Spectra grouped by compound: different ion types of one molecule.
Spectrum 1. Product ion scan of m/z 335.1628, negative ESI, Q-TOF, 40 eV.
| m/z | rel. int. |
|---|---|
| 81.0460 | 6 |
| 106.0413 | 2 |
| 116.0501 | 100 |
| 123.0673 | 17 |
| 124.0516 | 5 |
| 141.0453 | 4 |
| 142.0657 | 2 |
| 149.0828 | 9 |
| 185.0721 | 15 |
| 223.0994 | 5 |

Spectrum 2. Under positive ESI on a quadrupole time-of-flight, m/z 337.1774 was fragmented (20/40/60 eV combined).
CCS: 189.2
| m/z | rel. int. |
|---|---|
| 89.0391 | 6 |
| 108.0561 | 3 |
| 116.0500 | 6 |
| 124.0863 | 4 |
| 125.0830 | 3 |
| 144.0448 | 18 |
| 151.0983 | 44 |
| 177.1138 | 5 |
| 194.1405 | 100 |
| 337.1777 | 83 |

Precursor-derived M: 336.1701 from 335.1628 as [M-H]-, 336.1701 from 337.1774 as [M+H]+.
- Proposed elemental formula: C18H20N6O
- For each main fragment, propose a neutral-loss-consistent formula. from the [M-H]- precursor, 185.0721 C11H9N2O-, 149.0828 C7H9N4-, 123.0673 C5H7N4-, 116.0501 C8H6N-, 81.0460 C4H5N2-
- Structure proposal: Cc1cc(N2CCN(C(=O)c3cc4ccccc4[nH]3)CC2)nc(N)n1
